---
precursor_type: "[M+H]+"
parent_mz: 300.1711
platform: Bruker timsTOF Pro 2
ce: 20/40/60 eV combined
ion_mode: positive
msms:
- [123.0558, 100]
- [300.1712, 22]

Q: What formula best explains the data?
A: C17H21N3O2
Q: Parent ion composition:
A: C17H22N3O2+
Q: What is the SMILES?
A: COc1ccc2c(c1)CCN(C(=O)c1nn(C)cc1C)CC2
